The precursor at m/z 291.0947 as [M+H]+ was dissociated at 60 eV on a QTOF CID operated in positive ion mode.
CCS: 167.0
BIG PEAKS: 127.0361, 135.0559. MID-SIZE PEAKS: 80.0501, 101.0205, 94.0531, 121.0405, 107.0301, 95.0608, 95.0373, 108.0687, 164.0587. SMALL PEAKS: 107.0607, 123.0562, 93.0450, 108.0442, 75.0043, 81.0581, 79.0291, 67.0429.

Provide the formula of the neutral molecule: C15H12F2N2O2. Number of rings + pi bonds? 10. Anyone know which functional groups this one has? lactam, aniline nitrogen, benzene ring, aryl fluoride. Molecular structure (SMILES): O=C1COc2cc(NCc3ccc(F)cc3F)ccc2N1.
